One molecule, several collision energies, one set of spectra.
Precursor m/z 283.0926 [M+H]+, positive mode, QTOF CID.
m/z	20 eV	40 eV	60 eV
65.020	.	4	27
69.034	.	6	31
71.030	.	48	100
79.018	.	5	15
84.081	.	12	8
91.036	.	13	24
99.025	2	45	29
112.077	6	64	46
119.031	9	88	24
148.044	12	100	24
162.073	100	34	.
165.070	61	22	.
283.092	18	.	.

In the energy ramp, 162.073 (C7H10F2NO+) starts as the base peak and 71.030 (C4H4F+) ends as it.
Question: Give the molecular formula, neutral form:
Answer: C10H16F2N2O3S
Question: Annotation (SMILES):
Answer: CC1C(C(=O)NCCN2CCCS2(=O)=O)C1(F)F
